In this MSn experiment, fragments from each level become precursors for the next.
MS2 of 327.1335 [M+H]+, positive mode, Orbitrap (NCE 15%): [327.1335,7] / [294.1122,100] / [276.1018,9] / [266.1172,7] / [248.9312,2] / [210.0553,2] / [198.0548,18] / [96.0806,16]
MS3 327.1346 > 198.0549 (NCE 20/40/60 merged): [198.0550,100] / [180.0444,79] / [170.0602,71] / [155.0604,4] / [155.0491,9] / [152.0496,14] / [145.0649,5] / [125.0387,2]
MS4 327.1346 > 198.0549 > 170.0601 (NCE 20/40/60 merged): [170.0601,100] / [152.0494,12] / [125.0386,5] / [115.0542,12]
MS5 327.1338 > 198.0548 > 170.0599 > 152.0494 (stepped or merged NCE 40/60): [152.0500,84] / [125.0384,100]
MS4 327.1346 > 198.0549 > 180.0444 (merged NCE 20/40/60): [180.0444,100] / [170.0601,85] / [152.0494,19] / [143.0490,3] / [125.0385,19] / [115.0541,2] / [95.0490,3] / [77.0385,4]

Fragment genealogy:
C18H19N2O4+ -(C6H11NO2)-> C12H8NO2+ -(CO)-> C11H8NO+ -(H2O)-> C11H6N+
C18H19N2O4+ -(C6H11NO2)-> C12H8NO2+ -(H2O)-> C12H6NO+
{"formula": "C18H18N2O4", "class": "Isoquinolines and derivatives / Isoquinolones and derivatives", "name": "scriptaid", "smiles": "O=C(CCCCCN1C(=O)c2cccc3cccc(c23)C1=O)NO"}
